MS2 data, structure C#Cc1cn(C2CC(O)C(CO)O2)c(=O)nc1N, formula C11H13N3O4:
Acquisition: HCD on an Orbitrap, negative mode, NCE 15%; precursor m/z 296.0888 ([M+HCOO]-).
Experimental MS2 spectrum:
m/z | abundance
:-: | :-:
41.9980 | 4
44.9977 | 39
117.0455 | 15
134.0356 | 52
136.0511 | 13
162.0672 | 5
207.0773 | 23
250.0834 | 100
